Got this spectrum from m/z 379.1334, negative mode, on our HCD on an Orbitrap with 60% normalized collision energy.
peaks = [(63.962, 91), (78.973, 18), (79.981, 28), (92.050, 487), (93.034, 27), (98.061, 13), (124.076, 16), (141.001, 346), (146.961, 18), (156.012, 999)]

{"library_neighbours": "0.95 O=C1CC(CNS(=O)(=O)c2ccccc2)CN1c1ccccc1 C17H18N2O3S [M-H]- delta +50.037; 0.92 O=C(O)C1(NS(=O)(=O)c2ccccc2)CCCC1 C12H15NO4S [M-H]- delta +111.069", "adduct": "[M-H]-", "candidate_formulas": "C18H24N2O5S (+0.2 ppm), C17H26ClFO6 (+1.3 ppm), C15H22F2N2O7 (+3.1 ppm); 65 CHNOPSFCl formulas within 5 ppm", "formula": "C18H24N2O5S", "precursor_ion": "C18H23N2O5S-", "fragments": "156.012 C6H6NO2S-, 141.001 C6H5O2S-, 92.050 C6H6N-, 63.962 O2S-", "smiles": "C(=O)(NC(C)CC=C)C1CCN(S(=O)(=O)c2ccc(C(=O)O)cc2)CC1"}
